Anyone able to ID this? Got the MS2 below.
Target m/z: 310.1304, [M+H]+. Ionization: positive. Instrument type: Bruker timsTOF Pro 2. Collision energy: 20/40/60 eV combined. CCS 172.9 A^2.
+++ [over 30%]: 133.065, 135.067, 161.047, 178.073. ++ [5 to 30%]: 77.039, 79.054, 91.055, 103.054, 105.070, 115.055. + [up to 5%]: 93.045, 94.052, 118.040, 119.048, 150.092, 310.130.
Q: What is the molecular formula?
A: C16H15N5O2
Q: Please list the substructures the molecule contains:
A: alcohol, urea, benzene ring, pyridine
Q: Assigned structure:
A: N(C(=O)Nc1nc2ccccn2n1)C1c2ccccc2CC1O
Q: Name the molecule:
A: 3-[(1S,2R)-2-hydroxy-2,3-dihydro-1H-inden-1-yl]-1-{[1,2,4]triazolo[1,5-a]pyridin-2-yl}urea
